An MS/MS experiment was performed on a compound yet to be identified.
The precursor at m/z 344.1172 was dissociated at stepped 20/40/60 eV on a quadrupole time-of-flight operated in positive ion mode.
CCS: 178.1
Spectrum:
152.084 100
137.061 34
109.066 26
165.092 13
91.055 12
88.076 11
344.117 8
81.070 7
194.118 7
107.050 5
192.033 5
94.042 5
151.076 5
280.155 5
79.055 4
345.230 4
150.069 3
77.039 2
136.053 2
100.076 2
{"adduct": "[M+H]+", "formula": "C15H21NO6S", "smiles": "COc1cc(C)c(S(=O)(=O)CC(=O)N2CCOCC2)cc1OC"}
